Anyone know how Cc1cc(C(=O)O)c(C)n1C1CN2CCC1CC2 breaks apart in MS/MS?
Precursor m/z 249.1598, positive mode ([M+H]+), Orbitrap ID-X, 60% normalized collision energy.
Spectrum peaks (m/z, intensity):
Mz = np.array([152.0706, 134.0600, 110.0964, 108.0807, 96.0807, 82.0650, 81.0697, 56.0494])
i = np.array([31, 24, 16, 100, 14, 30, 13, 16])
annotation = ["C8H10NO2+", "C8H8NO+", "C7H12N+", "C7H10N+", "C6H10N+", "C5H8N+", "C6H9+", "C3H6N+"]
